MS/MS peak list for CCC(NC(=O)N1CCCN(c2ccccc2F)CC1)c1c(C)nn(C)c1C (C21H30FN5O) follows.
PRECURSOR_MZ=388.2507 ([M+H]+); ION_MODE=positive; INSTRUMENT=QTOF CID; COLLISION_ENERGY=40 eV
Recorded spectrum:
# ABUNDANT, >30%
111.0923; 151.1234
# LESS ABUNDANT, 5-30%
123.0924; 193.0776; 193.1141; 194.1288; 221.1089
# LOW ABUNDANCE, <5%
150.0719; 152.0877; 192.1062
